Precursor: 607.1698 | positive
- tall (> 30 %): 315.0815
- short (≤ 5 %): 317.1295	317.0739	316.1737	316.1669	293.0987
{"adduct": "[2M+Na]+", "formula": "C11H20N2O3S2", "instrument": "Bruker timsTOF Pro 2", "collision_energy": "20 eV", "ccs": "227.2"}
